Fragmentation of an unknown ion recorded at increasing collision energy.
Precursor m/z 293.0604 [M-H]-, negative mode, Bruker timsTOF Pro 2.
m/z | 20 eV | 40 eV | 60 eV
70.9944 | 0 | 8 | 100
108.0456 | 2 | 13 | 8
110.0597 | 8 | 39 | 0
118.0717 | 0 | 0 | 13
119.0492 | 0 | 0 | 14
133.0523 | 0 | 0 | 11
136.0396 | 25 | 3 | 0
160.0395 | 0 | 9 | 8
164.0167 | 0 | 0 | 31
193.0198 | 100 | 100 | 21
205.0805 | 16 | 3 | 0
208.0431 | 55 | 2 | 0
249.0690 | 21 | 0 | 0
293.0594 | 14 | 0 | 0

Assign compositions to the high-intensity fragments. 249.0690 C12H13N2O2S-; 205.0805 C11H13N2S-; 136.0396 C7H6NO2-; 110.0597 C6H8NO-; 108.0456 C6H6NO-
Formula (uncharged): C13H14N2O4S
What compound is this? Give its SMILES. Cc1nc(C)c(C(=O)NCc2cc(C(=O)O)c(C)o2)s1
Proposed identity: 5-{[(2,4-dimethyl-1,3-thiazol-5-yl)formamido]methyl}-2-methylfuran-3-carboxylic acid
